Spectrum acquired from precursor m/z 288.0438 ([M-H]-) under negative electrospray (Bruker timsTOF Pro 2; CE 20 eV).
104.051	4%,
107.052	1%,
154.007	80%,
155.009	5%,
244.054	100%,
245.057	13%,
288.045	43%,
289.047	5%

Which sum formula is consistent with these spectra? C15H12ClNO3
Top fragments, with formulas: 244.054 C14H11ClNO-, 154.007 C7H5ClNO-, 104.051 C7H6N-
Present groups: carboxylic acid, amide, benzene ring, aryl chloride
Structure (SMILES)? O=C(O)c1cccc(CNC(=O)c2cccc(Cl)c2)c1
